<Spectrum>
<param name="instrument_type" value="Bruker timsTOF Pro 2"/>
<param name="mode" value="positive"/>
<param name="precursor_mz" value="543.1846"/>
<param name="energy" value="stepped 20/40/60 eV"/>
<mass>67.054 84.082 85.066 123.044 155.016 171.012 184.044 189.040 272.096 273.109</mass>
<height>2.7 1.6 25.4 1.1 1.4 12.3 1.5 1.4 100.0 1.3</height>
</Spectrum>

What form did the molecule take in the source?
[2M+H]+
Neutral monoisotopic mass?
271.0878
Proposed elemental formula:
C12H17NO4S
Substructure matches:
methoxy; sulfonamide; benzene ring
Identify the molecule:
2-methoxy-N-[(3R)-oxan-3-yl]benzene-1-sulfonamide
Candidate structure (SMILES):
C1COCC(NS(=O)(=O)c2ccccc2OC)C1
